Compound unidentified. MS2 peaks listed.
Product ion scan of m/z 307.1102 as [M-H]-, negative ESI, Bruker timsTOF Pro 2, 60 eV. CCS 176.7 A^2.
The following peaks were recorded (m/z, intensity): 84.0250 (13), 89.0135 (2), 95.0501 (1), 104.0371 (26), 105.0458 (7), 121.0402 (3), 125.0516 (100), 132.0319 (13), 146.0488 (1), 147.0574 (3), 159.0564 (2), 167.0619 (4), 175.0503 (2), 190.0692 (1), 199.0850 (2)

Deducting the [M-H]- adduct from the precursor gives 307.1102 + 1.0073 = 308.1175 Da.
43 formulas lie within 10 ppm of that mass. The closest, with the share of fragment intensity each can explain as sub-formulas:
C15H17FN2O4 +0.8 ppm, 100%
C16H13FN6 -3.6 ppm, 96%
C13H14F2N6O -7.3 ppm, 100%
C13H16F4N2O2 +8.7 ppm, 96%
Coverage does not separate C15H17FN2O4 from C13H14F2N6O; the formula is C15H17FN2O4 (+0.8 ppm, RDBE 8).
Reading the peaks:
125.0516 C6H6FN2-, loss of C9H10O4
105.0458 C6H5N2-, loss of C9H11FO4
Substructure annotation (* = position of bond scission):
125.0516 *Nc1ccc(F)c(N*)c1
Result: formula C15H17FN2O4, SMILES CC(=O)Nc1ccc(F)c(NC(=O)C2CCC(C(=O)O)C2)c1
